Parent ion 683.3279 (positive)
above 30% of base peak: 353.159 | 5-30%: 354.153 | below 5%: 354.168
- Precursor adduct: [2M+Na]+
- MONOISOTOPIC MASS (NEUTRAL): 330.1692
- Deduce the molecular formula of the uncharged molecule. C17H22N4O3
- Precursor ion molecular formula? C34H44N8NaO6+
- MS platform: Bruker timsTOF Pro 2
- Energy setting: 40 eV
- Collision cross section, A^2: 246.0
